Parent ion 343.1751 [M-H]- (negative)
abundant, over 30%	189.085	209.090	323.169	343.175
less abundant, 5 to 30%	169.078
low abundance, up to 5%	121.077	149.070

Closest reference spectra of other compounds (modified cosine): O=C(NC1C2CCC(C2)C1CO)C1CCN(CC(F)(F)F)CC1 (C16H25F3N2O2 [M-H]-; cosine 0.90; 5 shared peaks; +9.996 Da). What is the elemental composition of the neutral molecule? C16H23F3N4O. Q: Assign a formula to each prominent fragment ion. 323.169 C16H21F2N4O-, 209.090 C8H12F3N2O-, 189.085 C8H11F2N2O-. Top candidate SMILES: O=C(NCc1[nH]nc2c1CCCC2)C1CCCN(CC(F)(F)F)C1. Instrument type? Bruker timsTOF Pro 2. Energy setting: 20 eV. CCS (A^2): 183.9.
